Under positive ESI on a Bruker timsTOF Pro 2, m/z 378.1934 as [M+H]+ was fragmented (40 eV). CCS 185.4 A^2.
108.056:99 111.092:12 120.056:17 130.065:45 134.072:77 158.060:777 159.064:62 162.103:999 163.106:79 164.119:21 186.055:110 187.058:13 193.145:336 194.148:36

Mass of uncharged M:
377.1852
Chemical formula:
C21H23N5O2
Determine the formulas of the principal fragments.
193.145 C10H17N4+, 186.055 C11H8NO2+, 162.103 C9H12N3+, 158.060 C10H8NO+, 108.056 C5H6N3+
Functional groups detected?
amide; benzene ring; pyridine; piperidine
Chemical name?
N-methyl-2-(2-oxo-1,2-dihydroquinolin-3-yl)-N-[1-(pyridazin-3-yl)piperidin-3-yl]acetamide
Elucidated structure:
CN(C(=O)Cc1cc2ccccc2[nH]c1=O)C1CCCN(c2cccnn2)C1
